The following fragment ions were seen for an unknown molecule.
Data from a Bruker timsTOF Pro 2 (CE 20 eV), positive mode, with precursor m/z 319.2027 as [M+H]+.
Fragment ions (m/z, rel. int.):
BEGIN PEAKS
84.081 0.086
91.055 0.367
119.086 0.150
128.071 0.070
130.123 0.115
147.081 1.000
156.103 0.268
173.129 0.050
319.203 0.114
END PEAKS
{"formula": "C18H26N2O3", "smiles": "C=CCOc1ccccc1CNC(=O)N1CCC(OCC)CC1"}
